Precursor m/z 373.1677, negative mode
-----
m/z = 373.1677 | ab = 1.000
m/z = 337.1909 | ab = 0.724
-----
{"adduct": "[M+Cl]-", "formula": "C21H26N2O2", "fragments": "337.1909 C21H25N2O2-", "neutral_losses": "ClH (hydrogen chloride) to 337.1909", "smiles": "Cc1ccc(NC(=O)CCCC(=O)Nc2ccc(C)c(C)c2)cc1C", "instrument": "Orbitrap ID-X", "collision_energy": "NCE 15"}
